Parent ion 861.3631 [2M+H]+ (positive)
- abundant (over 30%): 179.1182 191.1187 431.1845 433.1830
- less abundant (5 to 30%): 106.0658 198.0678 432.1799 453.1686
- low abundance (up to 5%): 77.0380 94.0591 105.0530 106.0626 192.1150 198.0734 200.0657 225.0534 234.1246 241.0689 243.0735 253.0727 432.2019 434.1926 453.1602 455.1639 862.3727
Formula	C22H27ClN4O3
Precursor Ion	C44H55Cl2N8O6+
Fragments	431.1845 C22H28ClN4O3+, 191.1187 C11H15N2O+, 179.1182 C10H15N2O+
Groups	urea, benzene ring, morpholine, aryl chloride
Smiles	O=C(Nc1ccc(CNC(=O)N2CCOC(c3ccccc3Cl)C2)cc1)NC(C)C
Instrument	Bruker timsTOF Pro 2
Collision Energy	stepped 20/40/60 eV
Ccs	283.9
